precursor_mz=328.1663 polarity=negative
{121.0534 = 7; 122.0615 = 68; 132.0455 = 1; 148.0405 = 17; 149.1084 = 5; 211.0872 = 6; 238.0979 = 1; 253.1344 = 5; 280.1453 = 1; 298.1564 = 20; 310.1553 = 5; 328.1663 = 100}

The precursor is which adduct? [M-H]-. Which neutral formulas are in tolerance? C18H23N3O3 (-1.1 ppm), C12H25F2N3O5 (-8.1 ppm), C9H28N7O2PS (-8.2 ppm); 35 CHNOPSFCl formulas within 10 ppm. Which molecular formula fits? C18H23N3O3. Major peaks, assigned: 310.1553 C18H20N3O2-, 298.1564 C17H20N3O2-, 253.1344 C16H17N2O-, 149.1084 C9H13N2-, 148.0405 C8H6NO2-, 122.0615 C7H8NO-, 121.0534 C7H7NO-. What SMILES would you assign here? Cc1ccc(O)c(NC(=O)C2CCOC2c2cnn(C(C)C)c2)c1. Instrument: Bruker timsTOF Pro 2. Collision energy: 20/40/60 eV combined. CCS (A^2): 193.7.
